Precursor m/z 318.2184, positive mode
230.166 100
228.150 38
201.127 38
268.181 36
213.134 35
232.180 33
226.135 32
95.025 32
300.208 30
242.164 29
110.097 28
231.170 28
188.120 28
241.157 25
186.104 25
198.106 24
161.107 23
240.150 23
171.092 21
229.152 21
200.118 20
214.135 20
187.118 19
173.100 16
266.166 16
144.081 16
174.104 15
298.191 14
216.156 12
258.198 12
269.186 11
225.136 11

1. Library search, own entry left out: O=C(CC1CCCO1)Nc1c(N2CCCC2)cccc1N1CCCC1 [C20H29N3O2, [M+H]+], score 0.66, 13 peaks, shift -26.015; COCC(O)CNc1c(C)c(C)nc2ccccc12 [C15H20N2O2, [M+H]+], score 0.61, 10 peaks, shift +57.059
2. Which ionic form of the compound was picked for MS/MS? [M+H]+
3. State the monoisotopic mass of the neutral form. 317.2103
4. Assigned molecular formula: C18H27N3O2
5. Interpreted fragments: 268.181 C17H22N3+; 232.180 C14H22N3+; 230.166 C14H20N3+; 228.150 C14H18N3+; 226.135 C14H16N3+
6. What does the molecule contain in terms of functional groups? amide, methoxy, aniline nitrogen, benzene ring, pyrrolidine
7. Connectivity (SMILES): COC(C)C(=O)Nc1c(N2CCCC2)cccc1N1CCCC1
8. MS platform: Bruker timsTOF Pro 2
9. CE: 40 eV
10. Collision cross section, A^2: 174.5
